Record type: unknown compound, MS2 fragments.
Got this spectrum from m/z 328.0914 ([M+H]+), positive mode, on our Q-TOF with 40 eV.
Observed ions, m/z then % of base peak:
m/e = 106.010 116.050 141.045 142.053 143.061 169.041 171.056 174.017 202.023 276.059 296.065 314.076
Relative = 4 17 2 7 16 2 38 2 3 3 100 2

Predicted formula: C14H12F3N3O3
SMILES: COC(=O)c1cc(C(=O)NCC(F)(F)F)n(-c2ccccc2)n1
Putative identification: methyl 1-phenyl-5-[(2,2,2-trifluoroethyl)carbamoyl]-1H-pyrazole-3-carboxylate
